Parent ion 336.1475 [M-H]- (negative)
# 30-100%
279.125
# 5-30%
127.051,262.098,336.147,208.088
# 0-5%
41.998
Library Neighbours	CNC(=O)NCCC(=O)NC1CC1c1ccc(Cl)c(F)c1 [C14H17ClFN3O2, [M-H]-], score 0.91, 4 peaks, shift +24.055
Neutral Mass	337.1539
Formula	C18H19N5O2
Precursor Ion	C18H18N5O2-
Fragments	279.125 C16H15N4O-, 262.098 C16H12N3O-, 127.051 C5H7N2O2-
Groups	amide; urea; benzene ring; pyrazole
Smiles	CNC(=O)NCCC(=O)Nc1ccc(-n2ncc3ccccc32)cc1
Instrument	Orbitrap ID-X
Collision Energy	NCE 15
